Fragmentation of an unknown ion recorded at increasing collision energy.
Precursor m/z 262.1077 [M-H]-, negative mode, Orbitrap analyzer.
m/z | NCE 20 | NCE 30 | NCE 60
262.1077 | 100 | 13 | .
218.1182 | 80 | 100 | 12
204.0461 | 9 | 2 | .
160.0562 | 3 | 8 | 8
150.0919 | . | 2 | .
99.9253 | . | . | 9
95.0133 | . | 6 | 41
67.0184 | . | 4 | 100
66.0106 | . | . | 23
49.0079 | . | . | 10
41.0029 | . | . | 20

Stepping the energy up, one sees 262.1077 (C14H16NO4-) lose its lead to 67.0184 (C4H3O-).
Question: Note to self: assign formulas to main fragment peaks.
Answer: 218.1182 C13H16NO2-, 95.0133 C5H3O2-, 67.0184 C4H3O-, 66.0106 C4H2O-, 41.0029 C2HO-
Question: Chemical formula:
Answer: C14H17NO4
Question: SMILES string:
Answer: O=C(O)C1CC2CCCCC2N1C(=O)c1ccco1
